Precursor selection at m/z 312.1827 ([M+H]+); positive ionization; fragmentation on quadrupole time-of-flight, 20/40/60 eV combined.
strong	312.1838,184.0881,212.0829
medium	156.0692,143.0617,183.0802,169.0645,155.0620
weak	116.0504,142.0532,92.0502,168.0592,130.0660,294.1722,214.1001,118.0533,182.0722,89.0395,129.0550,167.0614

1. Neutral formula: C17H21N5O
2. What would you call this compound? N-{3-[3-(aminomethyl)pyrrolidine-1-carbonyl]phenyl}-6-methylpyridazin-3-amine
3. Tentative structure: Cc1ccc(Nc2cccc(C(=O)N3CCC(CN)C3)c2)nn1
